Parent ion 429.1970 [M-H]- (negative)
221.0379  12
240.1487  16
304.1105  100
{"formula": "C22H30N4O3S", "groups": "sulfonamide, urea, benzene ring", "name": "N-CYCLOHEXYL-4-(4-METHYL-1,1-DIOXIDO-5-PHENYL-3-ISOTHIAZOLYL)-1,4-DIAZEPANE-1-CARBOXAMIDE", "smiles": "CC1=C(c2ccccc2)S(=O)(=O)N=C1N1CCCN(C(=O)NC2CCCCC2)CC1", "instrument": "Orbitrap ID-X", "collision_energy": "merged NCE 15/20/60"}
